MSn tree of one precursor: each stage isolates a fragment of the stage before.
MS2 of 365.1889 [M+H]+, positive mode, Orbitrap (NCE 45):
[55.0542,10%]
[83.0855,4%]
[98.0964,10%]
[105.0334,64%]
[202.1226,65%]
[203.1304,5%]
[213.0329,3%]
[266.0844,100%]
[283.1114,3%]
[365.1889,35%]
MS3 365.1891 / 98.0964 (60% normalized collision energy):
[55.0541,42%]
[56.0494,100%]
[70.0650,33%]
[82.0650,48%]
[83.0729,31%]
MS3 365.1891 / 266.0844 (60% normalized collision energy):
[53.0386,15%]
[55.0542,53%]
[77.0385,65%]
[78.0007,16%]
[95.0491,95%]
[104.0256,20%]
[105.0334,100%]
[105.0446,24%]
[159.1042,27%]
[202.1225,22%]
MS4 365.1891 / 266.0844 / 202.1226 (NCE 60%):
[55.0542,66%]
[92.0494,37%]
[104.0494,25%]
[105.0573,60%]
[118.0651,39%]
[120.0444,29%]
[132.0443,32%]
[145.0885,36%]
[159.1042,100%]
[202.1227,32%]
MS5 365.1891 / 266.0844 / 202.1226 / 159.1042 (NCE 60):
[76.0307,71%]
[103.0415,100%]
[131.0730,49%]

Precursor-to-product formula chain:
C19H29N2O3S+, minus C13H17NO3S gives C6H12N+
C19H29N2O3S+, minus C6H13N gives C13H16NO3S+, minus O2S gives C13H16NO+, minus C2H3O gives C11H13N+
1. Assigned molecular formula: C19H28N2O3S
2. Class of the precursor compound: Benzene and substituted derivatives / Benzoyl derivatives
3. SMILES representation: C1CCC(C)N(S(=O)(=O)c2ccc(C(=O)N3CCCCC3C)cc2)C1
4. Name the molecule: [4-(2-Methyl-piperidine-1-sulfonyl)-phenyl]-(2-methyl-piperidin-1-yl)-methanone
